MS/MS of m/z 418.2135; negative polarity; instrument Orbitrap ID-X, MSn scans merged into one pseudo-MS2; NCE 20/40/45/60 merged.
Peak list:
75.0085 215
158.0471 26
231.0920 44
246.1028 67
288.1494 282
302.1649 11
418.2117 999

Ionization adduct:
[M-H]-
Possible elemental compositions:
C25H29N3O3 (-0.3 ppm), C20H38ClN3S2 (+2.9 ppm), C18H26FN9O2 (+3.4 ppm), C14H31F2N5O7 (+3.9 ppm); 42 CHNOPSFCl formulas within 5 ppm
Determine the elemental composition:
C25H29N3O3
Structural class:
Organonitrogen compounds / Amines
Annotation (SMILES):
CC(C)N(CCCCOCC(=O)O)c1cnc(-c2ccccc2)c(-c2ccccc2)n1
